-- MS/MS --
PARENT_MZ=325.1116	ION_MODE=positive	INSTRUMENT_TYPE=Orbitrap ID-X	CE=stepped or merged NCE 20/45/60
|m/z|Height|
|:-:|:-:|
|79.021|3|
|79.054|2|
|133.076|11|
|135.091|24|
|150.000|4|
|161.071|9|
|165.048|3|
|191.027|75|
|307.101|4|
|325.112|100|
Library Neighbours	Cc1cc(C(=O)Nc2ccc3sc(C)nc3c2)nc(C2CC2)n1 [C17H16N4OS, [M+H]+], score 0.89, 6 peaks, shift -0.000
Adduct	[M+H]+
Formula	C17H16N4OS
Fragments	307.101 C17H15N4S+; 191.027 C9H7N2OS+; 161.071 C9H9N2O+; 135.091 C8H11N2+; 133.076 C8H9N2+
Smiles	Cc1nc2cc(NC(=O)c3ncnc4c3CCCC4)ccc2s1
